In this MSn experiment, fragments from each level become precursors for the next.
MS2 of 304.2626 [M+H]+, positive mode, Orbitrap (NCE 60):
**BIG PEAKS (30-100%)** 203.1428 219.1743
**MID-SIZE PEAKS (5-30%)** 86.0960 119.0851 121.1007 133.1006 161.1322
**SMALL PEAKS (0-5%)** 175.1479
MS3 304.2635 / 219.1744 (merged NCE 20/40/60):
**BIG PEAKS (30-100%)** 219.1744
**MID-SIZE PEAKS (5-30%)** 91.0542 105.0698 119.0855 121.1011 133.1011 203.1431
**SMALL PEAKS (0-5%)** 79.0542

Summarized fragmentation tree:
C20H34NO+, minus C5H11N gives C15H23O+
{"formula": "C20H33NO", "smiles": "CC(C)(C)c1cc(CN2CCCCC2)cc(C(C)(C)C)c1O"}
